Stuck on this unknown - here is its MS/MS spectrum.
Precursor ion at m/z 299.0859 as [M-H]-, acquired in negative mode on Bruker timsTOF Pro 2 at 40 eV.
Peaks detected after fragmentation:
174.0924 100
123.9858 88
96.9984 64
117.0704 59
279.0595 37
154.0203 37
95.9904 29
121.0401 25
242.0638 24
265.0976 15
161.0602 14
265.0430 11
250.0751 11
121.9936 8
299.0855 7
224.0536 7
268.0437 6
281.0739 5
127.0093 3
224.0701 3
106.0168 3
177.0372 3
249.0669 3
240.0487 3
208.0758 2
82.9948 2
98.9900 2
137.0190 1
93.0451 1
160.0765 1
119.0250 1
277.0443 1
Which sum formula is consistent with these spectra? C16H16N2O2S. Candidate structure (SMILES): CNC(=O)c1ccsc1NC(=O)c1ccc2c(c1)CCC2.
